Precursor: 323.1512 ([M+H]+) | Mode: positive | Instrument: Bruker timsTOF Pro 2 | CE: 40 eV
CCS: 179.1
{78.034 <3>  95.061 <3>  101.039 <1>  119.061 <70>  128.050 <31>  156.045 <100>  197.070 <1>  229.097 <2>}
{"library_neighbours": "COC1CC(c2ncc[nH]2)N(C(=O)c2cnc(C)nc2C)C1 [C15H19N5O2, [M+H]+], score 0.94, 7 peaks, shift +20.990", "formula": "C18H18N4O2", "smiles": "COC1CC(c2ncc[nH]2)N(C(=O)c2ccc3ncccc3c2)C1", "name": "6-[(4R)-2-(1H-imidazol-2-yl)-4-methoxypyrrolidine-1-carbonyl]quinoline"}
